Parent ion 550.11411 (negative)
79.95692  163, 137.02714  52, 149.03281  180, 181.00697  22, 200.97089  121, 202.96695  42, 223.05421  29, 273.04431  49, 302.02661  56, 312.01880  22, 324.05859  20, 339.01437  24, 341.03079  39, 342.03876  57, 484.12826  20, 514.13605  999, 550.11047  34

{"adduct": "[M+Cl]-", "formula": "C21H24F3N5O5S", "fragments": "514.13605 C21H23F3N5O5S-; 149.03281 C5H4F3N2-; 79.95692 O3S-", "groups": "amide; alcohol; thiophene; pyrazole; pyrimidine; trifluoromethyl", "smiles": "c12c(C(=O)N3CC(C)(O)CO3)c(Cc3c(C(F)(F)F)n[nH]c3C)sc1n(C(C)C)c(=O)n(C)c2=O", "instrument": "Orbitrap ID-X", "collision_energy": "NCE 15/20/60 merged"}
